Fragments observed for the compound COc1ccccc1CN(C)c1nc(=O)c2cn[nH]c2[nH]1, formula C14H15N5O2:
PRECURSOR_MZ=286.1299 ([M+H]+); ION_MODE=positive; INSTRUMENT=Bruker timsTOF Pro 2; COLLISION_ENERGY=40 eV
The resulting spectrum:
mid-size peaks [5–30 %]: 93.070
big peaks [> 30 %]: 91.055, 121.065
